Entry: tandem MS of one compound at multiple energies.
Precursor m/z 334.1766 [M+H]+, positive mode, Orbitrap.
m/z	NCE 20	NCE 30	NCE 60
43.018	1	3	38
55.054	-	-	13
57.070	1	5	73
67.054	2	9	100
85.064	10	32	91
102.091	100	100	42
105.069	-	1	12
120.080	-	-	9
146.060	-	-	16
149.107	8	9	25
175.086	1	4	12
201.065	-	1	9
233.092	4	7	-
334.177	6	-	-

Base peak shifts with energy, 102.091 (C5H12NO+) first, then 67.054 (C5H7+) at the top of the ramp.
FRAGMENTS	175.086 C10H11N2O+; 149.107 C9H13N2+; 146.060 C9H8NO+; 105.069 C8H9+; 102.091 C5H12NO+; 85.064 C5H9O+; 67.054 C5H7+; 57.070 C4H9+
FORMULA	C17H23N3O4
SMILES	COC(=O)N1CCc2ccc(NC(=O)NC3CCOCC3)cc2C1
